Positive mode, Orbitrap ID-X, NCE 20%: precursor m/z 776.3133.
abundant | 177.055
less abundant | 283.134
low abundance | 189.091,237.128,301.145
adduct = [M+NH4]+
formula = C38H46O16
class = Carbohydrates and carbohydrate conjugates
smiles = COc1cc(C=CC(=O)OC2CC(OC(C)=O)C(OC(C)=O)C3C2CCC2C(=O)OC(c4ccoc4)CC23C)ccc1OC1OC(CO)C(O)C(O)C1O
